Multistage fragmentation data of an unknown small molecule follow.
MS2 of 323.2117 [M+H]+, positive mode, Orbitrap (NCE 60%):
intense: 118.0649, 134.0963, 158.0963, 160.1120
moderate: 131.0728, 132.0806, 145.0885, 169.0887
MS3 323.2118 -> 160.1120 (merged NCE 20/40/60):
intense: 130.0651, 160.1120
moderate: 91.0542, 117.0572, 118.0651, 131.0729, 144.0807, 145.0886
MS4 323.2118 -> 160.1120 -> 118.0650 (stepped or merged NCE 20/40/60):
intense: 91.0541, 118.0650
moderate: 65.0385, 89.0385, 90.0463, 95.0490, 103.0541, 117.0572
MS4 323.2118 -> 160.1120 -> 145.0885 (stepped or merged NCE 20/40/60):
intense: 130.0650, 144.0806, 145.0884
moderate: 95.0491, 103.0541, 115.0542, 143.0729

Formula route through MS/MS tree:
C21H27N2O+ -(C10H13NO)-> C11H14N+ -(C3H6)-> C8H8N+
C21H27N2O+ -(C10H13NO)-> C11H14N+ -(CH3)-> C10H11N+
{"formula": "C21H26N2O", "smiles": "c1(NCC(O)Cn2c(C)c(C)c3ccccc32)ccc(C)c(C)c1"}
